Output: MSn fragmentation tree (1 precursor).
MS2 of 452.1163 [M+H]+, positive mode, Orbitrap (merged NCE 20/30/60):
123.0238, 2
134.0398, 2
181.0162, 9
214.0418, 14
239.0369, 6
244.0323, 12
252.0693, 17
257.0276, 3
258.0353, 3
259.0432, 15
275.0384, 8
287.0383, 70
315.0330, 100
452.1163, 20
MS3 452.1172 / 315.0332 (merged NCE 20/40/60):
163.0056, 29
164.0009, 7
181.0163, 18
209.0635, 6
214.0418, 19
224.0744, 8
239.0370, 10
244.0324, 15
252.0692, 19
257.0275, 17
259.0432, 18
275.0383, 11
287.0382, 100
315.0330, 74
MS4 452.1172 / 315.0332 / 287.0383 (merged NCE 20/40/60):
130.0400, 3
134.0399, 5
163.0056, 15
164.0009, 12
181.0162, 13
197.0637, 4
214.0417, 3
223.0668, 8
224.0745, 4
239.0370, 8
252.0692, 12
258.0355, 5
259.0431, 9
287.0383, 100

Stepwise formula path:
C24H20ClFN3O3+, minus C8H11NO gives C16H9ClFN2O2+, minus CO gives C15H9ClFN2O+
Formula: C24H19ClFN3O3
Smiles: c12ccc(Cl)cc1c(-c1ccccc1F)nc(=O)n2CC(=O)Nc1ccccc1OCC
